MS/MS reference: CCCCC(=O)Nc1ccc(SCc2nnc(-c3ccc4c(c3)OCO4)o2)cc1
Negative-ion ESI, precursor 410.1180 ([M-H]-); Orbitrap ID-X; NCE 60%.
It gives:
- 123.0141 ; intensité 4 <C6H5NS->
- 149.0423 ; intensité 2
- 150.0010 ; intensité 100 <C7H4NOS->
- 163.0578 ; intensité 7
- 207.0713 ; intensité 6
